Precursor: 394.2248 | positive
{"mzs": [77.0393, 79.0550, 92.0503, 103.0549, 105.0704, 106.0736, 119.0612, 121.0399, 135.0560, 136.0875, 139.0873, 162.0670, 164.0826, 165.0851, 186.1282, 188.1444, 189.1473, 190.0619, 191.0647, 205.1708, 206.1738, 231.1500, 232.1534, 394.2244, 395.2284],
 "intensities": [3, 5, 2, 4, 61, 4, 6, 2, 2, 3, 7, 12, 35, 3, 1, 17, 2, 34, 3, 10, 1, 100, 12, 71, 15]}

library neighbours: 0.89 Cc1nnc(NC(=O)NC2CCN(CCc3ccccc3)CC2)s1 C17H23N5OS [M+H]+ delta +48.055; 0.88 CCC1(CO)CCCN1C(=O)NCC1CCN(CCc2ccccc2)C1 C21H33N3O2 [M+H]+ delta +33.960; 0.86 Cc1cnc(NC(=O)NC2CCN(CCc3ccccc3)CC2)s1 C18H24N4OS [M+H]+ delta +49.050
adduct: [M+H]+
neutral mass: 393.2165
formula: C22H27N5O2
fragments: 231.1500 C14H19N2O+; 164.0826 C8H10N3O+; 105.0704 C8H9+
smiles: Cn1nc(-c2ccco2)cc1NC(=O)NC1CCN(CCc2ccccc2)CC1
name: 3-[3-(furan-2-yl)-1-methyl-1H-pyrazol-5-yl]-1-[1-(2-phenylethyl)piperidin-4-yl]urea
instrument: Bruker timsTOF Pro 2
collision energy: stepped 20/40/60 eV
ccs: 201.4
